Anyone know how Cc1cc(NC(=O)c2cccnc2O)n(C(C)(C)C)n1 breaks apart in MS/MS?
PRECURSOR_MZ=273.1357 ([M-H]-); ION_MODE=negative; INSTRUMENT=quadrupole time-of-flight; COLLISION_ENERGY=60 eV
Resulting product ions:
#1 91.031   105 "C5H3N2-"
#2 92.015   119 "C5H2NO-"
#3 93.045   43 "C5H5N2-"
#4 94.030   650 "C5H4NO-"
#5 95.050   169
#6 96.057   1000 "C4H6N3-"
#7 106.041   139 "C5H4N3-"
#8 118.041   247
#9 119.026   257 "C6H3N2O-"
#10 122.036   480 "C5H4N3O-"
#11 122.071   60
#12 199.064   40 "C10H7N4O-"
